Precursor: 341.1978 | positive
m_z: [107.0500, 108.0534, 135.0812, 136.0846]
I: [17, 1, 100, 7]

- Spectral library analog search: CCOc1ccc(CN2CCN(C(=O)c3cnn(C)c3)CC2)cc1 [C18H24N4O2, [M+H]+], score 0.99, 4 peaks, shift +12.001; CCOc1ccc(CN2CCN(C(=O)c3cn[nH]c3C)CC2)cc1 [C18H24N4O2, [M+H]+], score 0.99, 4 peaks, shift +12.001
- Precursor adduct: [M+H]+
- Based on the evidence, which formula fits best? C19H24N4O2
- Note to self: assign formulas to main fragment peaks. 135.0812 C9H11O+; 107.0500 C7H7O+
- Double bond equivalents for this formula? 10
- Enter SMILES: CCOc1ccc(CN2CCN(C(=O)c3cnc(C)cn3)CC2)cc1
- Which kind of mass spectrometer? Bruker timsTOF Pro 2
- CE: 20 eV
- Collision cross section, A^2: 192.6
